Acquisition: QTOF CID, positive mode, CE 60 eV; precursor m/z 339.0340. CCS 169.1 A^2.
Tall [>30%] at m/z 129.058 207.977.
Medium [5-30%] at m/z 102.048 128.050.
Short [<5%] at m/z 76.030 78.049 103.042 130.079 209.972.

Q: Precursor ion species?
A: [M+H]+
Q: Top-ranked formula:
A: C14H15BrN2O3
Q: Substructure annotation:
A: carboxylic acid; amide; benzene ring; indole; aryl bromide
Q: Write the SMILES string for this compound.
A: CCC(C(=O)O)C(=O)NCc1cc2cc(Br)ccc2[nH]1
Q: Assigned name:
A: 2-{[(5-bromo-1H-indol-2-yl)methyl]carbamoyl}butanoic acid
